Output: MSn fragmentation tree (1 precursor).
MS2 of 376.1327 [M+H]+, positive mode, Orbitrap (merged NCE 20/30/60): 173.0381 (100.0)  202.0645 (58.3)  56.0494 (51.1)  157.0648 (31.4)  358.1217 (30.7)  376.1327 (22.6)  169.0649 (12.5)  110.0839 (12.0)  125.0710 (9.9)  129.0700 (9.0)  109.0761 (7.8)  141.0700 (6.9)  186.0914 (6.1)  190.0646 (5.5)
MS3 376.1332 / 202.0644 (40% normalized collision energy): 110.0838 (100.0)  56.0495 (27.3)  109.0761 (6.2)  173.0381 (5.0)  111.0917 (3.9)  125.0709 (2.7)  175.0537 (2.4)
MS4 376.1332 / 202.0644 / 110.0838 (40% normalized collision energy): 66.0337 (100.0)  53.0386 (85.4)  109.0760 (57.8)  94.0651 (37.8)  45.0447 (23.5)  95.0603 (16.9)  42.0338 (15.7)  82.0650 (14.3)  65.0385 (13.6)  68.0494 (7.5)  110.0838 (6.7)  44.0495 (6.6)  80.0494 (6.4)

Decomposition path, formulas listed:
C18H22N3O4S+, minus C11H10O2 gives C7H12N3O2S+, minus CH2NO2S gives C6H10N2+
formula	C18H21N3O4S
smiles	Cc1nn(C)c(C)c1S(=O)(=O)N1CCC2(CC1)OC(=O)c1ccccc12
